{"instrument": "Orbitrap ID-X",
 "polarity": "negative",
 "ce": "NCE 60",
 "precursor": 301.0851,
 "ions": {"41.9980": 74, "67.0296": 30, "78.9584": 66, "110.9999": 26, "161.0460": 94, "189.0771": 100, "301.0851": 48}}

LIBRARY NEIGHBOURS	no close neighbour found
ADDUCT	[M-H]-
CANDIDATE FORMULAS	C15H23ClS2 (-2.0 ppm), C10H20FO7P (-2.3 ppm), C15H15ClN4O (-3.5 ppm), C8H20ClN4O4P (+4.3 ppm); 28 CHNOPSFCl formulas within 5 ppm
FORMULA	C15H15ClN4O
FRAGMENTS	189.0771 C9H9N4O-, 161.0460 C7H5N4O-, 110.9999 C6H4Cl-, 41.9980 CNO-
DIAGNOSTIC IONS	41.9980 = cyanate
NAME	3-CHLORO-N-[2-(PYRROLIDIN-1-YL)PYRIMIDIN-5-YL]BENZAMIDE
SMILES	O=C(Nc1cnc(N2CCCC2)nc1)c1cccc(Cl)c1
